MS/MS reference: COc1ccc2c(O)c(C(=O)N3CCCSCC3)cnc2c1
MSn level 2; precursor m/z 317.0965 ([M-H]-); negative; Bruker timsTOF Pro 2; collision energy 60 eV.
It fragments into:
peakList = [(131.038, 100), (130.030, 88), (159.033, 88), (186.020, 87), (172.040, 28), (142.031, 12), (145.054, 11), (228.054, 11), (184.040, 10), (186.055, 9), (173.048, 9), (227.044, 6), (201.044, 5), (255.075, 3), (157.051, 2), (158.024, 2), (173.052, 2), (241.064, 2), (213.068, 2)]
CCS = 175.4
